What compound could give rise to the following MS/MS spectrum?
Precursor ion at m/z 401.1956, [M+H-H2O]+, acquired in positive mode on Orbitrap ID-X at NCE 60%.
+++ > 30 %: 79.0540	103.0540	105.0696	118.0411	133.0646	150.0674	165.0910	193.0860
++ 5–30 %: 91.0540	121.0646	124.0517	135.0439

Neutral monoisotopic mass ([M+H-H2O]+): 401.1956 + 17.0033 = 418.1989 Da
Searched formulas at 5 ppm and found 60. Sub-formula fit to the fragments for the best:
C21H32F2O4S -0.1 ppm, 100%
C23H30O7 -0.6 ppm, 100%
C18H31ClN4O5 +1.4 ppm, 100%
C17H31N4O6P +1.8 ppm, 100%
C16H30N6O5S -2.3 ppm, 100%
Fragment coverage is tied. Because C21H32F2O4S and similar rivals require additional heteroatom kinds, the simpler C23H30O7 is chosen (-0.6 ppm; RDBE 9).
Top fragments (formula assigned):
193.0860 C11H13O3+, loss of C12H16O3
165.0910 C10H13O2+, loss of C13H16O4
133.0646 C9H9O+, loss of C14H20O5
118.0411 C8H6O+, loss of C15H23O5
105.0696 C8H9+, loss of C15H20O6
Which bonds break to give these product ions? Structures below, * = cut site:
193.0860 *Oc1c(OC)cc(CC=C)cc1OC
The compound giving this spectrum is 2-(4-Allyl-2,6-dimethoxyphenoxy)-1-(3,4,5-trimethoxyphenyl)-1-propanol, C23H30O7, SMILES C=CCc1cc(OC)c(OC(C)C(O)c2cc(OC)c(OC)c(OC)c2)c(OC)c1.
Which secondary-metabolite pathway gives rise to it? Shikimates and Phenylpropanoids > Lignans
Natural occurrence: Rhaphidophora decursiva
